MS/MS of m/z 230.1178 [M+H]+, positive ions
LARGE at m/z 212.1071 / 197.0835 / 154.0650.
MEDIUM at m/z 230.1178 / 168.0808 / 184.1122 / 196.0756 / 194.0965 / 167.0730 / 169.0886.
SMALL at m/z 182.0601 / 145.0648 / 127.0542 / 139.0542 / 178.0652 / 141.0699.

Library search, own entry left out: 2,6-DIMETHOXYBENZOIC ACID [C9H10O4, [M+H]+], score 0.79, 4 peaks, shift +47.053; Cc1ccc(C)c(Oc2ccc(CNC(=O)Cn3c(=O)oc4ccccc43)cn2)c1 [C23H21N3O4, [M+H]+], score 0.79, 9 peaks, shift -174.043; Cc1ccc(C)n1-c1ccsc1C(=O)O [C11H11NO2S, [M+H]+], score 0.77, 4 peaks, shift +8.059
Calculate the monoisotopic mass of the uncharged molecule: 229.1103
Which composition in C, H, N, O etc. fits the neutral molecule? C14H15NO2
Proposed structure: Cc1ccc(-n2c(C)ccc2C)c(C(=O)O)c1
Instrument: Orbitrap ID-X, MSn scans merged into one pseudo-MS2
Energy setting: stepped or merged NCE 20/30/40/60
